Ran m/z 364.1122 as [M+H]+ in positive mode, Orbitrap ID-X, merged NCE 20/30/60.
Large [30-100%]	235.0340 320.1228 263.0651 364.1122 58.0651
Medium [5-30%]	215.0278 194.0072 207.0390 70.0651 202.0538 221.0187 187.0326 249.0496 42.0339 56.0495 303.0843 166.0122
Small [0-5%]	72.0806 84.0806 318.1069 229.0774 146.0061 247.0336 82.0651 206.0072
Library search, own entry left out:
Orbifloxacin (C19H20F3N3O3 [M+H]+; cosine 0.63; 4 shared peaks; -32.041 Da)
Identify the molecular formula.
C17H18FN3O3S
NEUTRAL_LOSSES:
CO2 (carbon dioxide) to 320.1228
DBE:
10
Which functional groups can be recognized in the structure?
carboxylic acid; tertiary amine; aniline nitrogen; thioether; benzene ring; pyridine; piperazine
Deduced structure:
CN1CCN(c2c(F)cc3c(=O)c(C(=O)O)cn4c3c2SCC4)CC1
Name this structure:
Rufloxacin
